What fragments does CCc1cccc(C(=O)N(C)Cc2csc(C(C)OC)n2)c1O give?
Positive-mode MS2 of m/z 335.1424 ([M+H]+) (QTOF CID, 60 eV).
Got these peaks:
149.0598 100 C9H9O2+
77.0390 87 C6H5+
91.0546 67 C7H7+
103.0547 62 C8H7+
126.0375 25 C6H8NS+
79.0540 11 C6H7+
124.0223 9 C6H6NS+
133.0276 9 C8H5O2+
70.9958 9
93.0706 9 C7H9+
Ion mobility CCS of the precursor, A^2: 180.7
